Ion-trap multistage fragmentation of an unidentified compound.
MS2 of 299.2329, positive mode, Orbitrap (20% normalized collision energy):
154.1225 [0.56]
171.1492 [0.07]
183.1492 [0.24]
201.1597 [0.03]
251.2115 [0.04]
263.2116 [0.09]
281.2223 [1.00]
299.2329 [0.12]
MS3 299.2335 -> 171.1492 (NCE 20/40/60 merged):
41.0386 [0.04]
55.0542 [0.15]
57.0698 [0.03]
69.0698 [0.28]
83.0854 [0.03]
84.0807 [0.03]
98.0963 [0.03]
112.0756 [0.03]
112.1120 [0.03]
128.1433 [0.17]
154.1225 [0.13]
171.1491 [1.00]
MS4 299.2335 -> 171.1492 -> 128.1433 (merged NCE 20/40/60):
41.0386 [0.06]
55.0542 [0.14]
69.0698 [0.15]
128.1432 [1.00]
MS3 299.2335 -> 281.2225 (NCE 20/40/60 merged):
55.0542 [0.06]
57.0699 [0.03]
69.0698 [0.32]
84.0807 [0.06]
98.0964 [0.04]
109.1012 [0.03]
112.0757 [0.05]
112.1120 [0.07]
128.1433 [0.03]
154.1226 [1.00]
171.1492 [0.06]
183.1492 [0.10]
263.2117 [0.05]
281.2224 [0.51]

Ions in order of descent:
C16H31N2O3+ -(C7H12O2)-> C9H19N2O+ -(CHNO)-> C8H18N+
C16H31N2O3+ -(H2O)-> C16H29N2O2+
{"adduct": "[M+H]+", "formula": "C16H30N2O3", "smiles": "C1CC(O)(CCNC(=O)N2CCCC(C)(C)CC2)CCO1"}
